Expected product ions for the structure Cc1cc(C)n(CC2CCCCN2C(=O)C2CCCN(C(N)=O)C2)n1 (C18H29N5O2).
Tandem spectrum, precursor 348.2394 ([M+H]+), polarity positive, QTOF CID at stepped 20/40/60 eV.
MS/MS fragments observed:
81.0699:2 84.0807:3 94.0657:2 96.0805:3 98.0968:73 112.0761:2 166.1232:57 178.1233:8 194.1653:8 209.1649:22 220.1442:9 235.1443:16 252.1710:100 305.2332:22 331.2123:12 348.2400:70
CCS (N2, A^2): 177.2
